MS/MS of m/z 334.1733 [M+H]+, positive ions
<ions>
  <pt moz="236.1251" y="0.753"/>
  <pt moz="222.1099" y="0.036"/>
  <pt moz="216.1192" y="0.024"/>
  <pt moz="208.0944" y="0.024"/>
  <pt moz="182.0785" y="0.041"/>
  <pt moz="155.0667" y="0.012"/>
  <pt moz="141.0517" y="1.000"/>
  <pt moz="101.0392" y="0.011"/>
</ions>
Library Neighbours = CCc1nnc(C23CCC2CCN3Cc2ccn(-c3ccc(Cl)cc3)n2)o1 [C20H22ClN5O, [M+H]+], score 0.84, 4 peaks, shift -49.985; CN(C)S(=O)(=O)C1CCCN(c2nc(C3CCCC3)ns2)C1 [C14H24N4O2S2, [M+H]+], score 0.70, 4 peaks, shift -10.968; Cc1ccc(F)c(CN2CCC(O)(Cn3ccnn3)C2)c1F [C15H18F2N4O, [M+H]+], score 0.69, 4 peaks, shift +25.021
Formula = C18H21F2N3O
Smiles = CCc1nnc(C23CCC2CCN3Cc2c(F)ccc(C)c2F)o1
Instrument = Bruker timsTOF Pro 2
Collision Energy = 40 eV
Ccs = 172.3
